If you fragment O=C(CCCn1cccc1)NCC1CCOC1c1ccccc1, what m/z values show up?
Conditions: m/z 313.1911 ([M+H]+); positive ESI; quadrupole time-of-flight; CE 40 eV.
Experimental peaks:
(69.034, 3%) [C4H5O+]
(80.050, 4%) [C5H6N+]
(86.060, 17%) [C4H8NO+]
(91.055, 3%) [C7H7+]
(98.061, 3%) [C5H8NO+]
(108.082, 3%) [C7H10N+]
(115.055, 4%) [C9H7+]
(118.066, 9%) [C8H8N+]
(127.055, 3%) [C10H7+]
(128.063, 17%) [C10H8+]
(136.077, 100%) [C8H10NO+]
(143.086, 13%) [C11H11+]
